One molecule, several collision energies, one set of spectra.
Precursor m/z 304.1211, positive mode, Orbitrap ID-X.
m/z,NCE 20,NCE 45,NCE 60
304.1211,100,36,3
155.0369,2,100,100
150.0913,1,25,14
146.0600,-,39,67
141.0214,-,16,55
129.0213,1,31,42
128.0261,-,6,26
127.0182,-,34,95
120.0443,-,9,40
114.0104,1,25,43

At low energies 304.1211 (C16H19ClN3O+) dominates the spectrum; 155.0369 (C7H8ClN2+) does so at high energies.
ADDUCT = [M+H]+
FRAGMENTS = 155.0369 C7H8ClN2+; 150.0913 C9H12NO+; 146.0600 C9H8NO+; 141.0214 C6H6ClN2+; 129.0213 C5H6ClN2+; 120.0443 C7H6NO+; 114.0104 C5H5ClN+
FORMULA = C16H18ClN3O
SMILES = COc1ccccc1N1CCN(c2ccncc2Cl)CC1
